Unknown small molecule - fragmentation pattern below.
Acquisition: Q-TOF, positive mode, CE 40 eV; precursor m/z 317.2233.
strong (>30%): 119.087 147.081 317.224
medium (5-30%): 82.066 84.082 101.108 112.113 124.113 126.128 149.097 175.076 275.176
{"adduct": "[M+H]+", "neutral_mass": "316.2151", "precursor_ion": "C19H29N2O2+", "fragments": "275.176 C16H23N2O2+; 149.097 C10H13O+; 147.081 C10H11O+; 126.128 C8H16N+; 124.113 C8H14N+; 119.087 C9H11+; 112.113 C7H14N+; 84.082 C5H10N+", "neutral_losses": "C3H6 (propene) to 275.176", "formula": "C19H28N2O2", "rdbe": "7", "groups": "amide; tertiary amine; benzene ring; pyrrolidine", "smiles": "Cc1cc2c(cc1C)OC(C(=O)NCC1CCN(C(C)C)C1)C2"}
